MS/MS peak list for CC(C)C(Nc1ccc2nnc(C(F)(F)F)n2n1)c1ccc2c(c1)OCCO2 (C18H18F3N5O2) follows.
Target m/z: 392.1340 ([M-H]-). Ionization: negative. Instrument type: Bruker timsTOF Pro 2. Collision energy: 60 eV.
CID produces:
SHORT [up to 5%]:
112.001 119.005 160.012
MEDIUM [5 to 30%]:
88.000 89.014 108.007
TALL [over 30%]:
159.018 187.024 [C6H2F3N4-]
CCS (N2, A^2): 189.6
